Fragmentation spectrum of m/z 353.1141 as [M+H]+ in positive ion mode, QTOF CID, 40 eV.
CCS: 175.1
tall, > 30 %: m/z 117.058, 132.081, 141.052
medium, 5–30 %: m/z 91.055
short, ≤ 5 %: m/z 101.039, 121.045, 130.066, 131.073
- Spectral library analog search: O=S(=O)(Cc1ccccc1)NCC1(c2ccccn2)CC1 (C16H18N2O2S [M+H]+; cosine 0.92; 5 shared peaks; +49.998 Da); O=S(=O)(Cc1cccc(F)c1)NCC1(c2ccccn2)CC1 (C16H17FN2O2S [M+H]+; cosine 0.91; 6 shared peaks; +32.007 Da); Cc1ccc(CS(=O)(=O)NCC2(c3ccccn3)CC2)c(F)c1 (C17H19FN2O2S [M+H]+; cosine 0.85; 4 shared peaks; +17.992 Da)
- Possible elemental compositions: C14H17ClF4N4 (-2.7 ppm), C17H18F2N2O2S (+3.2 ppm), C19H19ClF2O2 (+7.6 ppm), C14H20Cl2F2N4 (+10.0 ppm); 104 CHNOPSFCl formulas within 10 ppm
- Proposed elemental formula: C17H18F2N2O2S
- Write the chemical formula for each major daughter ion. 141.052 C8H7F2+, 132.081 C9H10N+, 117.058 C8H7N+
- What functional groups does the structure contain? sulfonamide, benzene ring, pyridine
- Report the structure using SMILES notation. C(NS(=O)(=O)Cc1ccc(C(F)F)cc1)C1(c2ccccn2)CC1
